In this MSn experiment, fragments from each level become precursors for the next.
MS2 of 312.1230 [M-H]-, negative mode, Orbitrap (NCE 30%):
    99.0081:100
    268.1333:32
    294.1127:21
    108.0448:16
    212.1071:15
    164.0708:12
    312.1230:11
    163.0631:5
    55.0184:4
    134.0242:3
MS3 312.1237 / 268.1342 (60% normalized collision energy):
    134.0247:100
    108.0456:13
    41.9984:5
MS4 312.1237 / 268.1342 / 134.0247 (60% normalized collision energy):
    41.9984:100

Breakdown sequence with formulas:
C18H18NO4-, minus CO2 gives C17H18NO2-, minus C10H14 gives C7H4NO2-
Q: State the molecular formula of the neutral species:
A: C18H19NO4
Q: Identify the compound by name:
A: 4-oxo-4-[3-(2-phenylethoxy)anilino]butanoic acid
Q: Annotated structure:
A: O=C(O)CCC(=O)Nc1cccc(OCCc2ccccc2)c1
